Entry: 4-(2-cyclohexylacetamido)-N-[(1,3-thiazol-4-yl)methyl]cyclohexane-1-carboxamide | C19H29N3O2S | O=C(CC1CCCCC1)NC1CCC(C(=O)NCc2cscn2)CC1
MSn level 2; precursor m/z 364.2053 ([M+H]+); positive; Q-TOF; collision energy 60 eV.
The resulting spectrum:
79.0553 (4) "C6H7+";
81.0711 (16) "C6H9+";
83.0867 (9) "C6H11+";
98.0069 (50) "C4H4NS+";
108.0817 (5) "C7H10N+";
115.0333 (8) "C4H7N2S+";
126.0922 (100) "C7H12NO+";
222.1073 (5) "C11H16N3S+"
Ion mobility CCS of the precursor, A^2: 190.3
